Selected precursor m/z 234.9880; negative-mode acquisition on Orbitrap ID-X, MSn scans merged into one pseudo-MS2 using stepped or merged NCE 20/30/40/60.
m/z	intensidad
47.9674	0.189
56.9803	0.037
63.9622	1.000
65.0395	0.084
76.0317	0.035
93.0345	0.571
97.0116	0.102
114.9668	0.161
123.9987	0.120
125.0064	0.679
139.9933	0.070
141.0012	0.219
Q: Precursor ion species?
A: [M-H]-
Q: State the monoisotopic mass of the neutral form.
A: 235.9955
Q: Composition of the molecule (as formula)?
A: C8H6F2O4S
Q: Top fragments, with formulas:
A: 141.0012 C6H5O2S-, 125.0064 C6H5OS-, 123.9987 C6H4OS-, 114.9668 CHF2O2S-, 97.0116 C5H5S-, 93.0345 C6H5O-, 63.9622 O2S-, 47.9674 OS-
Q: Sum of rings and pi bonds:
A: 5
Q: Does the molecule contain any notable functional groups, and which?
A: carboxylic acid; sulfone; benzene ring
Q: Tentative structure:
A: O=C(O)c1ccc(S(=O)(=O)C(F)F)cc1
